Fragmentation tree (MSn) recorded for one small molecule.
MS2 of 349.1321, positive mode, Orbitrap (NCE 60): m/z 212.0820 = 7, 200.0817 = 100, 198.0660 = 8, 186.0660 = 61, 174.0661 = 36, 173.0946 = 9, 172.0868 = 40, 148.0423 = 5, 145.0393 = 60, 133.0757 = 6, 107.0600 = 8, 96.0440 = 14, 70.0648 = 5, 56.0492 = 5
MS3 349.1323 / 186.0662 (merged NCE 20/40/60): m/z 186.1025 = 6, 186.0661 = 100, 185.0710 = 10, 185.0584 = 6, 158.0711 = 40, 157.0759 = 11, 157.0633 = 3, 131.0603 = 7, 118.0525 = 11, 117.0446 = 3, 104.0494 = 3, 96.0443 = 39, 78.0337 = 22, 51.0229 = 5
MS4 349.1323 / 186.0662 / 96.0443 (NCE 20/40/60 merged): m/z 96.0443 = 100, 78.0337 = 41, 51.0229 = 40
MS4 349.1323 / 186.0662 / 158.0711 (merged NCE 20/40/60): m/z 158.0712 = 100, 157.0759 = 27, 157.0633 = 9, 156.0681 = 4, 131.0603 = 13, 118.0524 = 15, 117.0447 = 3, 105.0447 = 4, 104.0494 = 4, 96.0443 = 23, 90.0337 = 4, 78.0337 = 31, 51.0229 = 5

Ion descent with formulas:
C16H21N4O3S+, minus C6H13NO2S gives C10H8N3O+, minus CO gives C9H8N3+
ADDUCT: [M+H]+
FORMULA: C16H20N4O3S
SMILES: CN(CC1CN(c2cc(=O)n3ccccc3n2)C1)S(=O)(=O)C1CC1
